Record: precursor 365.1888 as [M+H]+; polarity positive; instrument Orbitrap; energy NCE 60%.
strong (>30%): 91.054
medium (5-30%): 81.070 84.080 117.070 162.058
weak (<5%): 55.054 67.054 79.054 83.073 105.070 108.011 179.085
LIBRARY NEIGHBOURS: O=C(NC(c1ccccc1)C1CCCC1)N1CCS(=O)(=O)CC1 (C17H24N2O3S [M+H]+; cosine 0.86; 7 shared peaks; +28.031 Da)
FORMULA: C19H28N2O3S
RDBE: 7
SMILES: CS(=O)(=O)N1CCCC1CNC(=O)C1CCC(c2ccccc2)CC1
NAME: N-{[(2R)-1-methanesulfonylpyrrolidin-2-yl]methyl}-4-phenylcyclohexane-1-carboxamide
